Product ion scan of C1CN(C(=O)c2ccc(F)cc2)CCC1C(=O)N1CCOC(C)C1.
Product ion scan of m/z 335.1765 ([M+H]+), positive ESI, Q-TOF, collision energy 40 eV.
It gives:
95.029:13[C6H4F+] 102.091:6[C5H12NO+] 123.025:100[C7H4FO+] 206.096:4 206.101:3
CCS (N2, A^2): 180.7
